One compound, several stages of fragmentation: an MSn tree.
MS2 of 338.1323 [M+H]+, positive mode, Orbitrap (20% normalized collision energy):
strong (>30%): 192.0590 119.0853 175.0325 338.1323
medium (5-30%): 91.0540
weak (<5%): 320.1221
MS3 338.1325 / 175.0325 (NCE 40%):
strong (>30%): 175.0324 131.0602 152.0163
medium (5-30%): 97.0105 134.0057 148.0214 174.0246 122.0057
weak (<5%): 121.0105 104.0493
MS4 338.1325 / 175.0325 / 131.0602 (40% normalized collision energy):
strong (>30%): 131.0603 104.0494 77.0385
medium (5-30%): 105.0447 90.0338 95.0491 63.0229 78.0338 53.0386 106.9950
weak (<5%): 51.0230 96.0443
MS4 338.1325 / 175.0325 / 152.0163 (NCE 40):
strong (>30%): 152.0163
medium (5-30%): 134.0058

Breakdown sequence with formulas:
C19H20N3OS+, minus C10H13NO gives C9H7N2S+, minus CS gives C8H7N2+
Question: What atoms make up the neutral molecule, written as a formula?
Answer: C19H19N3OS
Question: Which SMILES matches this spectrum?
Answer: O=C(NCc1nccnc1-c1cccs1)C(CC)c1ccccc1
